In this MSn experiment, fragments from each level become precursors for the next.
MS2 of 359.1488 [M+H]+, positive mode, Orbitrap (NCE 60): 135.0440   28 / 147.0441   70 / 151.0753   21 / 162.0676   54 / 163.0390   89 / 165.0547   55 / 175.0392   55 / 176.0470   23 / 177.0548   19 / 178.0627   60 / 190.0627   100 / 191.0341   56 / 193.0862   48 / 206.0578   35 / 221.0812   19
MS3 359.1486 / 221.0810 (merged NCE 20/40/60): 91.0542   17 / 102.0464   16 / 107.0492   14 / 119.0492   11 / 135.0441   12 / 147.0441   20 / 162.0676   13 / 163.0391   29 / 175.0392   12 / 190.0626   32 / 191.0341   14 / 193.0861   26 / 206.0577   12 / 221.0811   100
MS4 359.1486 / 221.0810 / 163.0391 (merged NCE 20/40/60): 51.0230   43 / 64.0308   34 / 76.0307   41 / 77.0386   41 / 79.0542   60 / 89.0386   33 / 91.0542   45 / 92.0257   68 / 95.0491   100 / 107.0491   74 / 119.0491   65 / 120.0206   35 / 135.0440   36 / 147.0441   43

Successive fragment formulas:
C20H23O6+, minus C8H10O2 gives C12H13O4+, minus C3H6O gives C9H7O3+
{"formula": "C20H22O6", "smiles": "COc1ccc(C(=O)C=Cc2cc(OC)c(OC)c(OC)c2)cc1OC", "name": "MD2-IN-1"}
